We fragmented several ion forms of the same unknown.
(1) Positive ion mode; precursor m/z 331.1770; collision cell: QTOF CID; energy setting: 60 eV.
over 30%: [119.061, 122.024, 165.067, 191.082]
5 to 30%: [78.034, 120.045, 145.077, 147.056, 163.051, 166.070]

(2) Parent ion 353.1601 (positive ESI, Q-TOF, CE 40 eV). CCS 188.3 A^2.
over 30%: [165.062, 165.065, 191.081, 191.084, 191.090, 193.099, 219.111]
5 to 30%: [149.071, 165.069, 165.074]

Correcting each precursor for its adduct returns 330.1697 from 331.1770 as [M+H]+; 330.1709 from 353.1601 as [M+Na]+.
formula	C17H22N4O3
fragments	from the [M+Na]+ precursor, 191.081 C10H11N2O2+, 165.065 C8H9N2O2+, 149.071 C8H9N2O+
name	ethyl 6-{4-[(5-methyl-1,2-oxazol-3-yl)methyl]piperazin-1-yl}pyridine-3-carboxylate
smiles	CCOC(=O)c1ccc(N2CCN(Cc3cc(C)on3)CC2)nc1
